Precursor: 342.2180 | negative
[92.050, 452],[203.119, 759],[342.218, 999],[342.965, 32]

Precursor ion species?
[M-H]-
What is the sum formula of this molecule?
C20H29N3O2
Which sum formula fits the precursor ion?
C20H28N3O2-
Peak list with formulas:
203.119 C12H15N2O-, 92.050 C6H6N-
From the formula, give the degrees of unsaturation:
8
Translate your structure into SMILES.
CC1CCN(CC(=O)Nc2ccccc2C(=O)NC2CCCC2)CC1
Instrument:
Bruker timsTOF Pro 2
Energy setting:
20/40/60 eV combined
CCS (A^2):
190.7
